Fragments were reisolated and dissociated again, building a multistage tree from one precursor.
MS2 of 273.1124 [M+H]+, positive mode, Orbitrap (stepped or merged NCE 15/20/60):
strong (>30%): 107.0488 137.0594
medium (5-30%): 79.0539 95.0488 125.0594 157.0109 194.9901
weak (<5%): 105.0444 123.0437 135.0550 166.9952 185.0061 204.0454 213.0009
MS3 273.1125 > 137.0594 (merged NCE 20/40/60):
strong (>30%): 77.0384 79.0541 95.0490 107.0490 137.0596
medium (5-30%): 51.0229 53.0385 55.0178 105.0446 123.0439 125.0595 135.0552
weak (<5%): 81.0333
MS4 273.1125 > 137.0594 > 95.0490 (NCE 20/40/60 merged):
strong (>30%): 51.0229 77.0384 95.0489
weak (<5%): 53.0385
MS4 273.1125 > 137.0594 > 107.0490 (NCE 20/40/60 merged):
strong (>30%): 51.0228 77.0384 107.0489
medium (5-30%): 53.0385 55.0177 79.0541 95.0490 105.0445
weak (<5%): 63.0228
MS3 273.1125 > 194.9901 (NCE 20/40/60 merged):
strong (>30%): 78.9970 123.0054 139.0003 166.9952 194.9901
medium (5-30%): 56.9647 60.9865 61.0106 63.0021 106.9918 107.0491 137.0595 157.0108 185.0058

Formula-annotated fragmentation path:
C16H17O4+ -(C8H8O2)-> C8H9O2+ -(C2H2O)-> C6H7O+
C16H17O4+ -(C8H8O2)-> C8H9O2+ -(CH2O)-> C7H7O+
1. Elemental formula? C16H16O4
2. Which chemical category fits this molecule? Linear 1,3-diarylpropanoids
3. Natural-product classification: Shikimates and Phenylpropanoids > Flavonoids
4. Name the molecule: Loureirin C
5. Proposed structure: c1cc(C(=O)CCc2ccc(O)cc2OC)ccc1O
